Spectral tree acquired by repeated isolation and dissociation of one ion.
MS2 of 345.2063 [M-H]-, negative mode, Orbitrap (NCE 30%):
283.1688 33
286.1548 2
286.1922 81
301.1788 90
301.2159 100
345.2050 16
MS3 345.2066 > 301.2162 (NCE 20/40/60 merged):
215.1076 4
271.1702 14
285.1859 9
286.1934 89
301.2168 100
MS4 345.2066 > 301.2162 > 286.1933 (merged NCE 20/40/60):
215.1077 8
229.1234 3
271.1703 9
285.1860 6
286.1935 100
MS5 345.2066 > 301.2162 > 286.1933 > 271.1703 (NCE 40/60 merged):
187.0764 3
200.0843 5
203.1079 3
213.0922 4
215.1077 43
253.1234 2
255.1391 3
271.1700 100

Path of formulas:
C21H29O4- -(CO2)-> C20H29O2- -(CH3)-> C19H26O2- -(CH3)-> C18H23O2-
1. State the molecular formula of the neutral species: C21H30O4
2. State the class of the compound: Lipids and lipid-like molecules > Prenol lipids > Diterpenoids
3. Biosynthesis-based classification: Terpenoids; Diterpenoids
4. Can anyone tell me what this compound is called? 12-O-Methylcarnosic acid
5. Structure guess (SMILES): COc1c(C(C)C)cc2c(c1O)C1(C(=O)O)CCCC(C)(C)C1CC2
6. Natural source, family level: Lamiaceae
